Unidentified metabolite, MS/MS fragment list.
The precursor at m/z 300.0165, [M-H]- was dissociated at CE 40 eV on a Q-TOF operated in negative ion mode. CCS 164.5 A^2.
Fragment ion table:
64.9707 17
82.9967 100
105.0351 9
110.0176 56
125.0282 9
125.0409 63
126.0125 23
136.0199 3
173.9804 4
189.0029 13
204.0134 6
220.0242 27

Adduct [M-H]- -> M = 300.0165 + 1.0073 = 301.0238 Da
Accurate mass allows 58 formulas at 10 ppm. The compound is C12H12FNO3S2 (-1.6 ppm, 7 rings plus double bonds).
Identify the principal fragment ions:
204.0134 C7H7FNO3S-, loss of C5H4S
189.0029 C7H6FO3S-, loss of C5H5NS
125.0409 C7H6FO-, loss of C5H5NO2S2
110.0176 C6H3FO-, loss of C6H8NO2S2
105.0351 C7H5O-, loss of C5H6FNO2S2
64.9707 HO2S-, loss of C12H10FNOS
Portions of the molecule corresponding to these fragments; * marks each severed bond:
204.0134 *NS(=O)(=O)c1ccc(F)c(OC)c1
189.0029 *S(=O)(=O)c1ccc(F)c(OC)c1
125.0409 *c1ccc(F)c(OC)c1
110.0176 *Oc1cc(*)ccc1F
Match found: C12H12FNO3S2 / COc1cc(S(=O)(=O)NCc2cccs2)ccc1F
